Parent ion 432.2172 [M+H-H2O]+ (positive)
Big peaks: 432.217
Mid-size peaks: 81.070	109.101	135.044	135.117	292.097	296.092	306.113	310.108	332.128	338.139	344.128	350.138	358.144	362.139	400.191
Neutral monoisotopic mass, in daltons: 449.2202. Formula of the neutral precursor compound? C27H31NO5. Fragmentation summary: 400.191 C26H26NO3+, 338.139 C20H20NO4+, 81.070 C6H9+. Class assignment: Organoheterocyclic compounds > Quinolines and derivatives > Phenylquinolines. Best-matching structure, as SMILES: COc1ccc(C2(O)c3c(ccc4c3OC(C)(CCC=C(C)C)C=C4)NC(=O)C2OC)cc1. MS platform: Orbitrap ID-X. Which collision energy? NCE 20%.
